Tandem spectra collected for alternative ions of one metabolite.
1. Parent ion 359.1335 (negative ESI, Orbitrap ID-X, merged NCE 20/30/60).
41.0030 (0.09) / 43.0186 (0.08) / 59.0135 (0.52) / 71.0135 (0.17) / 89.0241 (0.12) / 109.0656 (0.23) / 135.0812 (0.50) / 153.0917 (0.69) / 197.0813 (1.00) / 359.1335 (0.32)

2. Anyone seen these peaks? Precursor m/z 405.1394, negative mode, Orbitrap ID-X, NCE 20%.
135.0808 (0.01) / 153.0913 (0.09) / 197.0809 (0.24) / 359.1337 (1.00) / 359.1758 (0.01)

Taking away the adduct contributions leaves 360.1408 from 359.1335 as [M-H]-; 360.1412 from 405.1394 as [M+HCOO]-.
formula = C16H24O9
fragments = from the [M+HCOO]- precursor, 359.1337 C16H23O9-, 197.0809 C10H13O4-, 153.0913 C9H13O2-
np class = Terpenoids / Monoterpenoids
smiles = CC1CCC2C(C(=O)O)=COC(OC3OC(CO)C(O)C(O)C3O)C12
